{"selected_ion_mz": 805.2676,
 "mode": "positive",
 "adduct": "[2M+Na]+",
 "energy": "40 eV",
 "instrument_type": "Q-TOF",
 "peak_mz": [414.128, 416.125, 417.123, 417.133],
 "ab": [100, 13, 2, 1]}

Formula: C19H25N3O2S2
Fragments: 414.128 C19H25N3NaO2S2+
